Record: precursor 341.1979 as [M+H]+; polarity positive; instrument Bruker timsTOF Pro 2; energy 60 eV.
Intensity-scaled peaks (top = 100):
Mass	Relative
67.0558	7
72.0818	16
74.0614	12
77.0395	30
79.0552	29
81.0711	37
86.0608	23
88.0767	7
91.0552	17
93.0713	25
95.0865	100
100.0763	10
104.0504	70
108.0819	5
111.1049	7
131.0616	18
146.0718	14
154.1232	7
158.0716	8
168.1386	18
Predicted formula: C19H24N4O2. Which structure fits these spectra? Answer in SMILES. C1CCC2(C1)COCCN(C(=O)Cn1cnc(-c3ccccc3)n1)C2.
